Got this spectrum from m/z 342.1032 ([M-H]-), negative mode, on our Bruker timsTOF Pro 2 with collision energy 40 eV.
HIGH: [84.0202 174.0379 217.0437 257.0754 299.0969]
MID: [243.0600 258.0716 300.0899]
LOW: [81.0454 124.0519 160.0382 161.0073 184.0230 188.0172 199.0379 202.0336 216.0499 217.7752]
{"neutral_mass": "343.1103", "precursor_ion": "C16H16N5O2S-", "fragments": "257.0754 C14H13N2OS-; 243.0600 C13H11N2OS-; 217.0437 C11H9N2OS-; 174.0379 C10H8NS-; 84.0202 C2H2N3O-", "formula": "C16H17N5O2S", "rdbe": "11", "groups": "amide, benzene ring, thiazole", "smiles": "c1(=O)[nH]ncn1CCCNC(=O)c1ccc(-c2csc(C)n2)cc1"}
